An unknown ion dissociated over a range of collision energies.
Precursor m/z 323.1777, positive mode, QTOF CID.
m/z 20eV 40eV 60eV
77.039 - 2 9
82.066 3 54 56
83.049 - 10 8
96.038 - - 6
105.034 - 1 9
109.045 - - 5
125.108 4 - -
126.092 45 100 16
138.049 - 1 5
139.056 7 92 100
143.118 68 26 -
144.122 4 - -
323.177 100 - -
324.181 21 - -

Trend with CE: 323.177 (C17H24FN2O3+) dominant early, 139.056 (C8H8FO+) dominant late.
adduct	[M+H]+
formula	C17H23FN2O3
smiles	COc1ccc(CCC(=O)N2CCC(CC(N)=O)CC2)cc1F
